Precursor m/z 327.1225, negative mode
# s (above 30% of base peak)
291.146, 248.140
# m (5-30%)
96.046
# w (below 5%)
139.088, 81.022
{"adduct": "[M+Cl]-", "formula": "C14H20N4O3", "neutral_losses": "ClH (hydrogen chloride) to 291.146", "groups": "amide, secondary amine, pyrrolidine, pyrimidine", "smiles": "CCn1cc(CNC(=O)C23CCC2CNC3)c(=O)[nH]c1=O", "instrument": "Bruker timsTOF Pro 2", "collision_energy": "stepped 20/40/60 eV", "ccs": "176.2"}
